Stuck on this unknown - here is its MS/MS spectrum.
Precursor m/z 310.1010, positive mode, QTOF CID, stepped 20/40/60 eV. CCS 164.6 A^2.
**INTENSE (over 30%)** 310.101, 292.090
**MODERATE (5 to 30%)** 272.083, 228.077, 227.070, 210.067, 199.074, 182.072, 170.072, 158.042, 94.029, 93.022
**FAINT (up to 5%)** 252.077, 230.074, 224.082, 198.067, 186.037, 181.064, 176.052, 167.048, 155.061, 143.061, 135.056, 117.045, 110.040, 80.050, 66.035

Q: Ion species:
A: [M+H]+
Q: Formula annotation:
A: C14H13F2N3O3
Q: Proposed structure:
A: Cc1ccc(NC(=O)c2cccc(OCC(F)F)n2)c(O)n1
Q: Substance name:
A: 6-(2,2-difluoroethoxy)-N-(2-hydroxy-6-methylpyridin-3-yl)pyridine-2-carboxamide
